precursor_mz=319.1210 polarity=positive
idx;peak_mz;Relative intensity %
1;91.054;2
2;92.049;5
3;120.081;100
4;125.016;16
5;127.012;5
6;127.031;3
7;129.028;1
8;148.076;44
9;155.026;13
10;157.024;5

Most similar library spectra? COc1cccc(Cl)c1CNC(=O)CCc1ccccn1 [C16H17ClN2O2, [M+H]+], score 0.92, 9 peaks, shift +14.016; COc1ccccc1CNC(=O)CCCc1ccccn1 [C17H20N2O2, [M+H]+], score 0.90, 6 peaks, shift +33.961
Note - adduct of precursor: [M+H]+
Candidate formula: C17H19ClN2O2
Which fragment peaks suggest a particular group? 125.016 = chlorobenzyl, 91.054 = benzyl/tropylium
Output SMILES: COc1cccc(Cl)c1CNC(=O)CCCc1ccccn1
Instrument: Bruker timsTOF Pro 2
Collision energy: 40 eV
Collision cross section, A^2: 174.7
